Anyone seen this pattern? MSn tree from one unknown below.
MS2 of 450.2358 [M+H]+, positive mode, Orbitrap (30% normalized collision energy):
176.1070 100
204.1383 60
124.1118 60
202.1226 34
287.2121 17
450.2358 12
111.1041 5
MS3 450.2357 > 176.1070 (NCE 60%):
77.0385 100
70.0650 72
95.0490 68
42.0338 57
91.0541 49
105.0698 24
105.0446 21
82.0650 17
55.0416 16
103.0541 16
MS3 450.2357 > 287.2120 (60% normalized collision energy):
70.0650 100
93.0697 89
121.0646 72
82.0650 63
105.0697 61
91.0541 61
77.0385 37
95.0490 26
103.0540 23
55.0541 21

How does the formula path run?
C24H31F3N3O2+ -(C13H17F3N2O)-> C11H14NO+
C24H31F3N3O2+ -(C6H4F3NO)-> C18H27N2O+
1. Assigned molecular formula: C24H30F3N3O2
2. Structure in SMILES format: FC(F)(F)c1ccc(OC2CCN(C3CCN(CCOc4ccccc4)CC3)CC2)nc1
